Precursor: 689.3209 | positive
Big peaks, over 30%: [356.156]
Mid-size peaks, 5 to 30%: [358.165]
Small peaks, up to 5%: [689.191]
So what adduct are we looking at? [2M+Na]+. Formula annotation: C18H21F2N3O. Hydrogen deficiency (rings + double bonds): 9. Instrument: Bruker timsTOF Pro 2. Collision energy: 20 eV. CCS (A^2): 251.2.
